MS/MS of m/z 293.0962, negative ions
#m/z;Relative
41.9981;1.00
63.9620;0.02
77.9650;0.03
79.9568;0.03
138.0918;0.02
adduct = [M-H]-
formula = C14H18N2O3S
fragments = 77.9650 NO2S-; 41.9981 CNO-
smiles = O=C(NS(=O)(=O)Cc1cccnc1)C1CCC2CC2C1
instrument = Orbitrap ID-X
collision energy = 60% (normalized)
